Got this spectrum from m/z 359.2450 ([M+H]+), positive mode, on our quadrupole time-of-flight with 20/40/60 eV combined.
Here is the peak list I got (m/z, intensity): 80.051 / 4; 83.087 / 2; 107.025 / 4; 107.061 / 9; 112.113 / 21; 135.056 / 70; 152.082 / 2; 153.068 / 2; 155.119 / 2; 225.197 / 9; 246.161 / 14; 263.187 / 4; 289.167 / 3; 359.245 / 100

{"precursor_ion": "C20H31N4O2+", "fragments": "263.187 C14H23N4O+; 246.161 C14H20N3O+; 225.197 C13H25N2O+; 135.056 C7H7N2O+; 112.113 C7H14N+; 107.061 C6H7N2+; 107.025 C5H3N2O+; 80.051 C5H6N+", "formula": "C20H30N4O2", "rdbe": "8", "name": "N-[1-(2-cyclopropyl-1H-imidazole-4-carbonyl)-3,3-dimethylpiperidin-4-yl]-2-(1-methylcyclopropyl)acetamide", "smiles": "CC1(CC(=O)NC2CCN(C(=O)c3c[nH]c(C4CC4)n3)CC2(C)C)CC1"}
